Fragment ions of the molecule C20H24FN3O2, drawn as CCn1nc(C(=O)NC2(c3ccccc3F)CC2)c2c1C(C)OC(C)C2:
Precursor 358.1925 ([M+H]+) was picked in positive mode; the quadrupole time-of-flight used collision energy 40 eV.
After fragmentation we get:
{115.055 [0.03] 135.057 [0.17] 163.087 [0.56] 179.082 [0.03] 207.114 [1.00]}
Collision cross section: 188.3
